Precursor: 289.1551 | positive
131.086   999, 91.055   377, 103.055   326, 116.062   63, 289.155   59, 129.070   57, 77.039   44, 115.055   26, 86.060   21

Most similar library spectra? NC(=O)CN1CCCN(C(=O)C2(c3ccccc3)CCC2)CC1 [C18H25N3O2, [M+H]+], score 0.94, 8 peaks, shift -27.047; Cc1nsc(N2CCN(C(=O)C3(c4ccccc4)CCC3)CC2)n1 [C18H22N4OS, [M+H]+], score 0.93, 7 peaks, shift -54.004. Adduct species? [M+H]+. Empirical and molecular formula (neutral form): C16H20N2O3. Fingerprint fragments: 77.039 = phenyl. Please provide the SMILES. NC(=O)C1CN(C(=O)C2(c3ccccc3)CCC2)CCO1. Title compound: 4-(1-phenylcyclobutanecarbonyl)morpholine-2-carboxamide. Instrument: Bruker timsTOF Pro 2. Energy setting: 20/40/60 eV combined. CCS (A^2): 160.4.
